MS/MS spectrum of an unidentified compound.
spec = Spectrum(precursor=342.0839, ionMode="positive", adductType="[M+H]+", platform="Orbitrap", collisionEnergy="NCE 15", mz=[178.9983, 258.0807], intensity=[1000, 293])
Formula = C16H15N5S2
Smiles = CCn1cnc2c(NC(c3cccs3)c3cccs3)ncnc21
